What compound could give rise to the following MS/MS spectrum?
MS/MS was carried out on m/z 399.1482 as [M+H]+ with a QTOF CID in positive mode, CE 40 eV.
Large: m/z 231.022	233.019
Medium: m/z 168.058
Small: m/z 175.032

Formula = C22H23ClN2O3
Smiles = O=C(c1ccc(Oc2cccc(Cl)c2)cc1)N1CCC(N2CCCC2=O)CC1
